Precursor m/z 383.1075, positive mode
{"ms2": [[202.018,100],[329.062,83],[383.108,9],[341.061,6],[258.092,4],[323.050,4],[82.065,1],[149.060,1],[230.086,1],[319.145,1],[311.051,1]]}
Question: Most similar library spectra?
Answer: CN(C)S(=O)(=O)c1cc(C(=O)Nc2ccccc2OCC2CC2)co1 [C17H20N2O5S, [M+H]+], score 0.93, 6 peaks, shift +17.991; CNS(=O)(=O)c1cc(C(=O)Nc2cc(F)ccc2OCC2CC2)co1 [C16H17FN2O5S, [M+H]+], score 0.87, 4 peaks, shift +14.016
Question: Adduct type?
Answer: [M+H]+
Question: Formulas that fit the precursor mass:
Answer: C23H17F3S (-0.2 ppm), C17H19FN2O5S (+0.9 ppm), C18H12F2N6O2 (+3.3 ppm), C11H22Cl2F2N4O4 (+4.2 ppm); 169 CHNOPSFCl formulas within 10 ppm
Question: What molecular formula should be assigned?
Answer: C17H19FN2O5S
Question: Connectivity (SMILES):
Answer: CN(C)S(=O)(=O)c1cc(C(=O)Nc2ccc(F)cc2OCC2CC2)co1
Question: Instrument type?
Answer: Bruker timsTOF Pro 2
Question: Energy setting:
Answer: 20 eV
Question: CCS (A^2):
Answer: 192.9
